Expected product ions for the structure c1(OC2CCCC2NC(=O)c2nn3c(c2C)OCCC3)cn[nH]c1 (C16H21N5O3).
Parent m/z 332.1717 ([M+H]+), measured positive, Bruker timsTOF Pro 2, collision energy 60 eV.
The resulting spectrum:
strong (>30%): 165.066
medium (5-30%): 137.035 109.040 82.029 80.013
weak (<5%): 109.076
